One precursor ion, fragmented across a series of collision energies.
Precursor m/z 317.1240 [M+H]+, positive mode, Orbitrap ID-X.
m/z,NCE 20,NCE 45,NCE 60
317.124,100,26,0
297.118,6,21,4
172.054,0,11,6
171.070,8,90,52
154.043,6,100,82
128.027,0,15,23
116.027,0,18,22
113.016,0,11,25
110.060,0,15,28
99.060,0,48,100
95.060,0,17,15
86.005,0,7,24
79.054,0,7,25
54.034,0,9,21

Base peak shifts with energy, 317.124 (C13H19F2N4OS+) first, then 99.060 (C6H8F+) at the top of the ramp.
1. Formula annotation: C13H18F2N4OS
2. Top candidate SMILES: Cc1nnc(N2CC(NC(=O)C3CCC(F)(F)CC3)C2)s1
